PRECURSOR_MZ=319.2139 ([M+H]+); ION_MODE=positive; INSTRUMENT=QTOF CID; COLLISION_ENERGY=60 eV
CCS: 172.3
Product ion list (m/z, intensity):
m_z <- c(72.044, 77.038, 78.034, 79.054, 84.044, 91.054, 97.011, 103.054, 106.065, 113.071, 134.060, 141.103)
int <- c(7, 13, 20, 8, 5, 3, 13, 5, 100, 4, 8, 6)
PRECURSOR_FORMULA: C17H27N4O2+. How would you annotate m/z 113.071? C5H9N2O+. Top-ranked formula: C17H26N4O2. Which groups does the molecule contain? amide, urea, pyridine, piperazine. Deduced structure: CCN(CC)C(=O)N1CCN(C(=O)C(C)c2cccnc2)CC1.
